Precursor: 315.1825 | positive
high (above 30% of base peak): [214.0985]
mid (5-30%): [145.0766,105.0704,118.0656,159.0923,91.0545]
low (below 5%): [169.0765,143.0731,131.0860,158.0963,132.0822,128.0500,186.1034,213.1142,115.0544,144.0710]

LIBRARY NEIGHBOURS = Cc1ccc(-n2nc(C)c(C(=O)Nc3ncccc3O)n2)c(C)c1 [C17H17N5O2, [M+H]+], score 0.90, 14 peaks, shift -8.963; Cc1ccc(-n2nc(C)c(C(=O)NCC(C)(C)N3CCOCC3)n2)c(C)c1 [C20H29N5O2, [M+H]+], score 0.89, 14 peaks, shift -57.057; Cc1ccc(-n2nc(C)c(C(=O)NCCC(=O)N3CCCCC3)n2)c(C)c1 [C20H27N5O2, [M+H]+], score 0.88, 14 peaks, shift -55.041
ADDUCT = [M+H]+
NEUTRAL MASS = 314.1743
FORMULA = C17H22N4O2
SMILES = Cc1ccc(-n2nc(C)c(C(=O)N3CCOCC3C)n2)c(C)c1
NAME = 4-[2-(2,4-dimethylphenyl)-5-methyl-2H-1,2,3-triazole-4-carbonyl]-3-methylmorpholine
INSTRUMENT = Bruker timsTOF Pro 2
COLLISION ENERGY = 40 eV
CCS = 178.6
